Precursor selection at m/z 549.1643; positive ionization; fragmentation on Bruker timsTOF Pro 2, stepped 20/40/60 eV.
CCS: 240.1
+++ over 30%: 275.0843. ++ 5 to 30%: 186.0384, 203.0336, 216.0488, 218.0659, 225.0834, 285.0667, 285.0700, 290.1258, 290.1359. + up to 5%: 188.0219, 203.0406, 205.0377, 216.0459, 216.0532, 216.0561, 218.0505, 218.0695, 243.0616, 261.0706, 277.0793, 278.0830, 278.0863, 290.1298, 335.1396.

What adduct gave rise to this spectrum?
[2M+H]+
Neutral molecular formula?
C14H14N2O2S
Substructures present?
amide; methoxy; benzene ring; thiazole
Molecular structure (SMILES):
CNC(=O)c1cnc(C=Cc2ccc(OC)cc2)s1
